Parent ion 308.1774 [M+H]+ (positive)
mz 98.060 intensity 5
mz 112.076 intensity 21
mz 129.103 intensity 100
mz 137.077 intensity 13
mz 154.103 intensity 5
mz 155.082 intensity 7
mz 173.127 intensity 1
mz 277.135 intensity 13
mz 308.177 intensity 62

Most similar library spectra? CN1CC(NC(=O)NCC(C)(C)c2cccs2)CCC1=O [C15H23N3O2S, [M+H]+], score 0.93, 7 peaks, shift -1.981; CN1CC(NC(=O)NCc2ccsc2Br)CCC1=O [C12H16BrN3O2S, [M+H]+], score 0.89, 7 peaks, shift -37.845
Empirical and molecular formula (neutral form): C16H22FN3O2
List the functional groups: lactam; urea; benzene ring; aryl fluoride
Elucidated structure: Cc1cc(F)ccc1CCNC(=O)NC1CCC(=O)N(C)C1
Instrument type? Bruker timsTOF Pro 2
Collision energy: 20 eV
Collision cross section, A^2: 163.3
